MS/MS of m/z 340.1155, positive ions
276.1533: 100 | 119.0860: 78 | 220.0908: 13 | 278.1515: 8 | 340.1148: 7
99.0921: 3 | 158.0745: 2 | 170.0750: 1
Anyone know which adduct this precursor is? [M+H]+. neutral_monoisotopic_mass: 339.1075. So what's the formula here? C15H21N3O2S2. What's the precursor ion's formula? C15H22N3O2S2+. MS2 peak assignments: 119.0860 C9H11+. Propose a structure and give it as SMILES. Cc1cccc(C)c1CS(=O)(=O)c1nnc(NCC(C)C)s1. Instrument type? Bruker timsTOF Pro 2. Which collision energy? 20 eV. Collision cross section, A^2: 178.2.
